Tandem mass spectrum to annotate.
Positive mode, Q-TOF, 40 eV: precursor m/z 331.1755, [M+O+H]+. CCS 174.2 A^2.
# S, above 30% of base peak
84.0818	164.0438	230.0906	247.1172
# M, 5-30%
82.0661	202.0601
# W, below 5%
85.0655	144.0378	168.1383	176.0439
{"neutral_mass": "314.1743", "fragments": "85.0655 C5H9O+, 84.0818 C5H10N+, 82.0661 C5H8N+", "formula": "C17H22N4O2", "smiles": "OC1(Cn2ccnn2)CCN(CCc2ccc3c(c2)CCO3)C1", "name": "1-[2-(2,3-dihydro-1-benzofuran-5-yl)ethyl]-3-[(1H-1,2,3-triazol-1-yl)methyl]pyrrolidin-3-ol"}
